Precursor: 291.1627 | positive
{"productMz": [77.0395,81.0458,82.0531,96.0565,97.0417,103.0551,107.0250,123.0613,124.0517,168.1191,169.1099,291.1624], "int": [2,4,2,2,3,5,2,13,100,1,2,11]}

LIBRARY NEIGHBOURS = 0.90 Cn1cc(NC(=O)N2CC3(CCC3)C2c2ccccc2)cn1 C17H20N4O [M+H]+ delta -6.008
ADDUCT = [M+H]+
CANDIDATE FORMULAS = C13H24FN2O2P (-1.8 ppm), C15H19FN4O (+3.9 ppm), C18H18N4 (+7.8 ppm); 16 CHNOPSFCl formulas within 10 ppm
FORMULA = C15H19FN4O
FRAGMENTS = 124.0517 C5H6N3O+, 123.0613 C8H8F+
SMILES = CCN(C(=O)Nc1cnn(C)c1)C(C)c1ccc(F)cc1
NAME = 1-ethyl-1-[1-(4-fluorophenyl)ethyl]-3-(1-methyl-1H-pyrazol-4-yl)urea
INSTRUMENT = Bruker timsTOF Pro 2
COLLISION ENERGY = stepped 20/40/60 eV
CCS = 171.7
